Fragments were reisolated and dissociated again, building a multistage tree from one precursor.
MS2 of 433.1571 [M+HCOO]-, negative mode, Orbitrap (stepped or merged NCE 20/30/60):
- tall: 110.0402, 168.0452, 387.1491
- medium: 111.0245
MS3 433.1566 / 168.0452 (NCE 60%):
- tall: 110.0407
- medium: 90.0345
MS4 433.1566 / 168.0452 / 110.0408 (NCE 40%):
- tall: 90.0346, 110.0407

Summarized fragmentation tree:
C25H22FN2O4-, minus C14H16FNO3 gives C11H6NO-
formula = C24H21FN2O2
smiles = c1cc(F)ccc1OCC(=O)NCC(c1ccccc1)c1c[nH]c2ccccc12
